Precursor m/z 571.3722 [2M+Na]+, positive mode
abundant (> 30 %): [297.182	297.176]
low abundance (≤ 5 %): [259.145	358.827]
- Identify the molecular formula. C14H22N6
- Instrument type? Bruker timsTOF Pro 2
- Collision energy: 40 eV
- Collision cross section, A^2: 269.0
